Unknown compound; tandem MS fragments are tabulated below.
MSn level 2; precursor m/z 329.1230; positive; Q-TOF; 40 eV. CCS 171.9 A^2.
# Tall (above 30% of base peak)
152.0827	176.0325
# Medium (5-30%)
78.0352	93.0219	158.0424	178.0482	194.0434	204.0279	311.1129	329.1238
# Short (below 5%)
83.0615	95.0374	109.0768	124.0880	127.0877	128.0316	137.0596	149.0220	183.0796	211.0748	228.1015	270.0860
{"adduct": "[M+H]+", "formula": "C14H15F3N4O2", "smiles": "Cc1nn(C)c(NC(=O)c2cccc(OCC(F)(F)F)n2)c1C", "name": "6-(2,2,2-trifluoroethoxy)-N-(1,3,4-trimethyl-1H-pyrazol-5-yl)pyridine-2-carboxamide"}
